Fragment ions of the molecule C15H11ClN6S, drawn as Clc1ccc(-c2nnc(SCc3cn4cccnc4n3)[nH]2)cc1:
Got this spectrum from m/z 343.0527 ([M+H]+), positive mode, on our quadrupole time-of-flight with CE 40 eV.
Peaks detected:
mz = np.array([132.056,164.028,106.041,120.056,180.033,79.030])
intensity = np.array([1000,350,162,45,27,24])
assignment = ["C7H6N3+","C7H6N3S+","","C6H6N3+","C8H7ClN3+",""]
